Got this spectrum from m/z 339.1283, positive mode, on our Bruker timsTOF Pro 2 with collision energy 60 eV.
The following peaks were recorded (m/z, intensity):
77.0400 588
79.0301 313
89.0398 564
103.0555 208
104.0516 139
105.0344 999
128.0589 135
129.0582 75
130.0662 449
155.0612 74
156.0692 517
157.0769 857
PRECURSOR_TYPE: [M+H]+. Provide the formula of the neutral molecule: C18H18N4OS. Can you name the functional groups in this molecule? amide; benzene ring; pyrazole; thiazole. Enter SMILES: Cc1csc(N(C(=O)c2ccc(Cn3cccn3)cc2)C2CC2)n1.
